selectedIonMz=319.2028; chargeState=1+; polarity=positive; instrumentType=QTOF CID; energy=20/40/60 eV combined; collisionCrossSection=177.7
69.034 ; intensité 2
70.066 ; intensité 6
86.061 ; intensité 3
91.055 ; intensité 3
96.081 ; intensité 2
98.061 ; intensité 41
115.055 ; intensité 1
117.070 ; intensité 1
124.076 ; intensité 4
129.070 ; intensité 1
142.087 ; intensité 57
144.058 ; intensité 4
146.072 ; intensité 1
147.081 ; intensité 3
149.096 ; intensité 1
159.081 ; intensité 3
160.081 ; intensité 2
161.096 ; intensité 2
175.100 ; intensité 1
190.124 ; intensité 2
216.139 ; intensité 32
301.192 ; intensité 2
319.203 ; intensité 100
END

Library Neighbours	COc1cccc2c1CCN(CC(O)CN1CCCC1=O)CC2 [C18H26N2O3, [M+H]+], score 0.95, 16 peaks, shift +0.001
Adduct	[M+H]+
Formula	C18H26N2O3
Smiles	COc1ccc2c(c1)CCN(CC(O)CN1CCCC1=O)CC2
